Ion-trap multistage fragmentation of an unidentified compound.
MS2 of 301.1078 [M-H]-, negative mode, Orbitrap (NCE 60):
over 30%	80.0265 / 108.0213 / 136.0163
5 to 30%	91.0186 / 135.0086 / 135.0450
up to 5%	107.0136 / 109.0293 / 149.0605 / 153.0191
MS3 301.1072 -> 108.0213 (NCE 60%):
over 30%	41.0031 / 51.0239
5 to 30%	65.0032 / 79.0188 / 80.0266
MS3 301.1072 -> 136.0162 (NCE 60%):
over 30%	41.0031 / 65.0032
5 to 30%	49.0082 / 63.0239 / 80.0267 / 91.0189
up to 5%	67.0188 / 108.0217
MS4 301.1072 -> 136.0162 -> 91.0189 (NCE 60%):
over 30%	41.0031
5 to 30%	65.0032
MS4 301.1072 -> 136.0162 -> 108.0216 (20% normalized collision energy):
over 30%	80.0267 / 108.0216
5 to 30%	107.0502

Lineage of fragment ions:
C17H17O5- -(C11H13O3)-> C6H4O2-
C17H17O5- -(C10H13O2)-> C7H4O3- -(CHO2)-> C6H3O-
C17H17O5- -(C10H13O2)-> C7H4O3- -(CO)-> C6H4O2-
Neutral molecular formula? C17H18O5. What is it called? 1-(2,4-dihydroxyphenyl)-2-(3,5-dimethoxyphenyl)propan-1-one. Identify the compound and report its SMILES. COc1cc(OC)cc(C(C)C(=O)c2ccc(O)cc2O)c1.
